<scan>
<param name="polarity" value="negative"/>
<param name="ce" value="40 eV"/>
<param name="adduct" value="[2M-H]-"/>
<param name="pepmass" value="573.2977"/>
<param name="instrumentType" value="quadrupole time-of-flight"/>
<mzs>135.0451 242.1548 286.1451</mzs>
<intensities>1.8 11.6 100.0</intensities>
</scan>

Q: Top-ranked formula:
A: C17H21NO3
Q: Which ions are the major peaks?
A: 286.1451 C17H20NO3-, 242.1548 C16H20NO-
Q: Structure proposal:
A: O=C(Cc1cccc(C(=O)O)c1)NCC12CCC(CC1)C2
